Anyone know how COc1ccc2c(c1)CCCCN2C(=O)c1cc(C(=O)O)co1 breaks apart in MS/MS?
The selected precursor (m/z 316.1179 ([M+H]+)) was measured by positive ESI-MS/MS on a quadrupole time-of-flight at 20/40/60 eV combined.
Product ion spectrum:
Peak	m/z	RA
1	316.1188	1000
2	162.0555	447
3	139.0032	142
4	162.0919	118
5	177.1148	95
6	157.0526	66
7	176.1075	64
8	148.0763	62
